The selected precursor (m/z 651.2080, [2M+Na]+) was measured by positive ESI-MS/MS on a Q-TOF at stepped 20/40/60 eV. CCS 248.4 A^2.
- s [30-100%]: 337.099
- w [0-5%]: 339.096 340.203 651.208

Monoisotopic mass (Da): 314.1089
Elemental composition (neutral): C17H18N2O2S
